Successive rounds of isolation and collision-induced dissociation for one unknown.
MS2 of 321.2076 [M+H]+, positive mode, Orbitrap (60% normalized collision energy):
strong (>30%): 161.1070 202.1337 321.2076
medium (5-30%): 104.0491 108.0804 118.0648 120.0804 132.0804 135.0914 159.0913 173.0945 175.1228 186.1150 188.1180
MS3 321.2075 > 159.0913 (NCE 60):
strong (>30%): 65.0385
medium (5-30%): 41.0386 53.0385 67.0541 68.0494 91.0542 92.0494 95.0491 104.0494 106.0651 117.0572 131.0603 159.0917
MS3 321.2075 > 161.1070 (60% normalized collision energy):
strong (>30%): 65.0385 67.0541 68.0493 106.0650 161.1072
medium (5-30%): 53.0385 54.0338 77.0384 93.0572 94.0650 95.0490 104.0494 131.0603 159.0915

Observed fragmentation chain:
C20H25N4+ -(C10H14N2)-> C10H11N2+
C20H25N4+ -(C10H12N2)-> C10H13N2+
Anyone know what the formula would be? C20H24N4. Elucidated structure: C1CCc2c1nc(C1CC1)nc2N1CCN(c2ccccc2)CC1. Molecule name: 1-{2-cyclopropyl-5H,6H,7H-cyclopenta[d]pyrimidin-4-yl}-4-phenylpiperazine.
